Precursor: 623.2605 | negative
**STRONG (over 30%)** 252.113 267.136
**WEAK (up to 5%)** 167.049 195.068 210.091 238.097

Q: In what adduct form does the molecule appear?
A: [2M-H]-
Q: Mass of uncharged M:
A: 312.1335
Q: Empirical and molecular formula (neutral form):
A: C15H16N6O2
Q: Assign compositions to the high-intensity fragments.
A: 267.136 C14H15N6-
Q: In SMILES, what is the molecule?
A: CCn1nncc1C=Cc1cc(C(=O)O)c2c(C)nn(C)c2n1
Q: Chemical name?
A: 6-[2-(1-ethyl-1H-1,2,3-triazol-5-yl)ethenyl]-1,3-dimethyl-1H-pyrazolo[3,4-b]pyridine-4-carboxylic acid
Q: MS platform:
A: Bruker timsTOF Pro 2
Q: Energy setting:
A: 60 eV
Q: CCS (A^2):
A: 237.6
